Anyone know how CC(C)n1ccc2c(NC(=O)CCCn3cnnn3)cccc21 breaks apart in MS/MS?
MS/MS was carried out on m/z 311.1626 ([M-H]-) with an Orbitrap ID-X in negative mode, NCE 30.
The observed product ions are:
strong (>30%): 69.0200 [CHN4-]
medium (5-30%): 173.1074 109.0399 130.0530 [C8H6N2-]
weak (<5%): 41.0140
